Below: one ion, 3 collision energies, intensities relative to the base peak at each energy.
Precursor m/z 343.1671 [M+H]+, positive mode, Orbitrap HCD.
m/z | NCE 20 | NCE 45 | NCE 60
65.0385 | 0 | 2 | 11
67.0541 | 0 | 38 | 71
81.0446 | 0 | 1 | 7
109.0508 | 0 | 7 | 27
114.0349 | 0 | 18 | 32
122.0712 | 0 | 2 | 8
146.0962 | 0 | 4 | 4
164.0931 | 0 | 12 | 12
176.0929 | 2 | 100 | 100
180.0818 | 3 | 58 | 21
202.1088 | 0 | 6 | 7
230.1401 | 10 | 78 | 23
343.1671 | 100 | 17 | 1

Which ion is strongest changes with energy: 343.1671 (C17H20FN6O+) at the low end, 176.0929 (C8H10N5+) at the high end.
1. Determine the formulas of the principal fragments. 230.1401 C12H16N5+, 180.0818 C10H11FNO+, 176.0929 C8H10N5+, 164.0931 C7H10N5+, 114.0349 C5H5FNO+, 67.0541 C5H7+, 65.0385 C5H5+
2. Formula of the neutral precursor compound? C17H19FN6O
3. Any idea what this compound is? 2-[(1-{5,6-dimethyl-[1,2,4]triazolo[1,5-a]pyrimidin-7-yl}pyrrolidin-3-yl)methoxy]-5-fluoropyridine
4. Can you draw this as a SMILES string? Cc1nc2ncnn2c(N2CCC(COc3ccc(F)cn3)C2)c1C
